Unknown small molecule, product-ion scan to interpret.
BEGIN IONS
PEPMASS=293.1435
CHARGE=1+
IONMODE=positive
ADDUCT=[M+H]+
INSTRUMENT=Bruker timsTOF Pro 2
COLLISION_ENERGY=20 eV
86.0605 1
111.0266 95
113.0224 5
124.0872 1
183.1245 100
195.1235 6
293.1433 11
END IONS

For [M+H]+ the neutral molecule weighs 293.1435 - 1.0073 = 292.1362.
Accurate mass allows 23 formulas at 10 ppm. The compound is C14H20N4OS (+1.5 ppm, 7 rings plus double bonds).
Annotated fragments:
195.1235 C9H15N4O+, loss of C5H6S
183.1245 C8H15N4O+, loss of C6H6S
111.0266 C6H7S+, loss of C8H14N4O
Fragment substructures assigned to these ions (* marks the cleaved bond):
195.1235 *CN1CCOC(c2nncn2CC)C1
183.1245 *N1CCOC(c2nncn2CC)C1
111.0266 *Cc1ccc(C)s1
Note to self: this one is CCn1cnnc1C1CN(Cc2ccc(C)s2)CCO1, C14H20N4OS.
